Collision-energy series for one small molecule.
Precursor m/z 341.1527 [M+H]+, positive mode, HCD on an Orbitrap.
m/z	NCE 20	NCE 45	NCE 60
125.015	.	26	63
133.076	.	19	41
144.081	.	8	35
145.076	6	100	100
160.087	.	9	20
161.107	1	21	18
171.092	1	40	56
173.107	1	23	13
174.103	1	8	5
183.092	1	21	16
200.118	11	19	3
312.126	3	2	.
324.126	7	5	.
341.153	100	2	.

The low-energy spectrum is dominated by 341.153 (C19H22ClN4+), the high-energy spectrum by 145.076 (C9H9N2+).
{"formula": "C19H21ClN4", "name": "Liproxstatin-1", "smiles": "Clc1cccc(CN=C2Nc3ccccc3NC23CCNCC3)c1"}
